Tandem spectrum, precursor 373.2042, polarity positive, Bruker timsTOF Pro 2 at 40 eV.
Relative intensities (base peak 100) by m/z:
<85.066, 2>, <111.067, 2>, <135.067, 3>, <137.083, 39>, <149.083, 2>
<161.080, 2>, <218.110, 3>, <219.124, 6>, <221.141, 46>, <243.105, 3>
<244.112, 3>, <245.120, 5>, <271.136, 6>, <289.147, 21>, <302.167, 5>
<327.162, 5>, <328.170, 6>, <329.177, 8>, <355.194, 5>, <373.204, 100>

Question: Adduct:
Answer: [M+H]+
Question: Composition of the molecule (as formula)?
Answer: C20H25FN4O2
Question: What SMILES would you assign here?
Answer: Cc1cc(C2CN(c3nccc(NC4CCCOC4)n3)CCO2)ccc1F
